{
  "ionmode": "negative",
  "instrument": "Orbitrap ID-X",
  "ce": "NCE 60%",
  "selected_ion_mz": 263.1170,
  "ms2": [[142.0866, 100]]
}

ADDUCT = [M+Cl]-
NEUTRAL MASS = 228.1474
FORMULA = C11H20N2O3
RDBE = 3
SMILES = CC(C)NC(=O)NC1(C(=O)O)CCCCC1
